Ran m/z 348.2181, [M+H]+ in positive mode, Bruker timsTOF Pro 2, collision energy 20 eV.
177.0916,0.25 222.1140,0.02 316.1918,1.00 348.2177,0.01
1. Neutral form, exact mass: 347.2097
2. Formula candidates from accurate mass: C20H29NO4 (+3.4 ppm), C18H26FN5O (-3.8 ppm), C13H26FN7O3 (+7.8 ppm); 21 CHNOPSFCl formulas within 10 ppm
3. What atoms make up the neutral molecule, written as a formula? C20H29NO4
4. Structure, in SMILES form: COC1(CNC(=O)C(C)(C)c2ccc3c(c2)OCCO3)CCCCC1
